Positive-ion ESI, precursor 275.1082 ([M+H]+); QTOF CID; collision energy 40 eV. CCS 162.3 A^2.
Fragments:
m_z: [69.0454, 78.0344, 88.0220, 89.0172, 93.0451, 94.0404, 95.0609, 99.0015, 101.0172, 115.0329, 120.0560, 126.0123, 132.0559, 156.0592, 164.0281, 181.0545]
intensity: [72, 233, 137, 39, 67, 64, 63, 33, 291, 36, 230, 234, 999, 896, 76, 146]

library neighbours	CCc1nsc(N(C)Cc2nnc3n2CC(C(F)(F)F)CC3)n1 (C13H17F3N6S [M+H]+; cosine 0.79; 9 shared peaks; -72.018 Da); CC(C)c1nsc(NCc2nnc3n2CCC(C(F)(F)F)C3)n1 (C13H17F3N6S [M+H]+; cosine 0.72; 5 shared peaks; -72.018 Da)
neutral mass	274.1001
candidate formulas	C8H17ClF2N4O2 (+0.4 ppm), C9H21ClFN2O2P (-1.4 ppm), C12H14N6S (+3.1 ppm), C10H16FN4O2P (+5.2 ppm); 31 CHNOPSFCl formulas within 10 ppm
formula	C12H14N6S
fragments	156.0592 C6H10N3S+; 132.0559 C7H6N3+; 101.0172 C3H5N2S+
smiles	CCc1nsc(N(C)Cc2nnc3ccccn23)n1
